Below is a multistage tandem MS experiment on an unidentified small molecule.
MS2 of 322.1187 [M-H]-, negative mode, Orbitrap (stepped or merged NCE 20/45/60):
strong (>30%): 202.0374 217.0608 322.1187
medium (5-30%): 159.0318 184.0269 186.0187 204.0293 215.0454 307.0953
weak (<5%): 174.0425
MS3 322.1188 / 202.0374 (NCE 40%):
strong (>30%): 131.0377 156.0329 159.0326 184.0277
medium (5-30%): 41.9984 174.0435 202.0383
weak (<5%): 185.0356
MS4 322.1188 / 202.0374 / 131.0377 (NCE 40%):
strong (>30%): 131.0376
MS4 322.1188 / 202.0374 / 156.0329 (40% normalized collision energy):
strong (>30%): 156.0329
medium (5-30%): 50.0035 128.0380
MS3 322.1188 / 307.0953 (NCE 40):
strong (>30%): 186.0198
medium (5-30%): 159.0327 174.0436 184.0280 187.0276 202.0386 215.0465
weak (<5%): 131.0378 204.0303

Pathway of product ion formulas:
C18H16N3O3-, minus C8H10N gives C10H6N2O3-, minus C2HNO2 gives C8H5NO-
C18H16N3O3-, minus C8H10N gives C10H6N2O3-, minus CH2O2 gives C9H4N2O-
C18H16N3O3-, minus CH3 gives C17H13N3O3-
Formula	C18H17N3O3
Smiles	COc1ccc2c(=O)c(C(=O)NCCc3ccccn3)c[nH]c2c1
